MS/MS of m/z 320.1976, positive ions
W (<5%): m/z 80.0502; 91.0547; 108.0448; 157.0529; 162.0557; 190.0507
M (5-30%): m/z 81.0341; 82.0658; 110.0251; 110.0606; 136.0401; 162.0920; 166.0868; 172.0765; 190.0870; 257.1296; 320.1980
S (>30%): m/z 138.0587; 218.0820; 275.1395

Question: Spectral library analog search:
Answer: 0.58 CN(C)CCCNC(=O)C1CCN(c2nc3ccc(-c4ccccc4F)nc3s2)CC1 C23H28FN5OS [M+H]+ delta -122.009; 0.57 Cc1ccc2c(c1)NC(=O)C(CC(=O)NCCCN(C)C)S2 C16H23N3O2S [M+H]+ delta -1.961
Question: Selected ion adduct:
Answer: [M+H]+
Question: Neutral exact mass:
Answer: 319.1896
Question: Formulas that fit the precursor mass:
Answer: C17H25N3O3 (+2.3 ppm), C12H26ClN7O (+5.0 ppm), C15H22FN7 (-5.5 ppm), C10H22FN9O2 (+7.1 ppm); 17 CHNOPSFCl formulas within 10 ppm
Question: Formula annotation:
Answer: C17H25N3O3
Question: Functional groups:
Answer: amide; tertiary amine; furan
Question: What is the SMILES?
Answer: c1ccc(C(CNC(=O)C2(C(=O)NC3CC3)CCC2)N(C)C)o1
Question: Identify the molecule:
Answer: N1-cyclopropyl-N'1-[2-(dimethylamino)-2-(furan-2-yl)ethyl]cyclobutane-1,1-dicarboxamide
Question: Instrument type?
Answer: Bruker timsTOF Pro 2
Question: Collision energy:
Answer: 20/40/60 eV combined
